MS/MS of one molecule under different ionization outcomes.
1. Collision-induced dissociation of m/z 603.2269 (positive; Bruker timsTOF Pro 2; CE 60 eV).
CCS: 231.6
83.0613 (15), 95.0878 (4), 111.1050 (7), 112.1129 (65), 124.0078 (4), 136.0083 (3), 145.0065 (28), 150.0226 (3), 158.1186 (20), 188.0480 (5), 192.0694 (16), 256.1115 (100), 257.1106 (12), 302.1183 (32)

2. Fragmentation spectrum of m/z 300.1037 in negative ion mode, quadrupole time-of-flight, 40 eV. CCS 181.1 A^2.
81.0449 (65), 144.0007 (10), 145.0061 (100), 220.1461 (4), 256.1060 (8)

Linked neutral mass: 301.1098 from 603.2269 as [2M+H]+, 301.1110 from 300.1037 as [M-H]-
formula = C12H19N3O4S
fragments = from the [2M+H]+ precursor, 256.1115 C11H18N3O2S+; 192.0694 C7H14NO3S+; 158.1186 C8H16NO2+; 145.0065 C4H5N2O2S+; 112.1129 C7H14N+
smiles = Cc1[nH]ncc1S(=O)(=O)N1CCCCCCC1C(=O)O
